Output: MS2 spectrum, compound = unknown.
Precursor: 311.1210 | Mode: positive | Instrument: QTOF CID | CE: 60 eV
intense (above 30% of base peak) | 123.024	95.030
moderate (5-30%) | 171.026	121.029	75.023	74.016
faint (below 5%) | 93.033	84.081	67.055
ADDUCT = [M+H]+
FORMULA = C15H16F2N2O3
SMILES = O=C(NCC(=O)N1CC2(CC2)C1)c1ccccc1OC(F)F
